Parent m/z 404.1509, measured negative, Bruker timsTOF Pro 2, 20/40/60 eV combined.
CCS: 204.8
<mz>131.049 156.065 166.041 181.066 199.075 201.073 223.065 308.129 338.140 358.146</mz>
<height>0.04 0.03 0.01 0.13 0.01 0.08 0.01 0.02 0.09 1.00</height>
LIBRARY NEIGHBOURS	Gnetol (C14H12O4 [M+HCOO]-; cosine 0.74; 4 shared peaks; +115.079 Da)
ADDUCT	[M+HCOO]-
CANDIDATE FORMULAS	C20H22FNO4 (-1.6 ppm), C15H25N3O5S (+3.4 ppm), C13H27F2N3O2S2 (+4.0 ppm), C13H27FNO7P (+5.0 ppm), C14H26N5O2PS (-5.0 ppm); 64 CHNOPSFCl formulas within 10 ppm
FORMULA	C20H22FNO4
FRAGMENTS	358.146 C20H21FNO4-; 338.140 C20H20NO4-; 181.066 C13H9O-
NEUTRAL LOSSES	CH2O2 (formic acid from the adduct) to 358.146
SMILES	COc1ccc(-c2ccc(C(=O)NCC3(O)CCOCC3)c(F)c2)cc1
NAME	3-fluoro-N-[(4-hydroxyoxan-4-yl)methyl]-4'-methoxy-[1,1'-biphenyl]-4-carboxamide
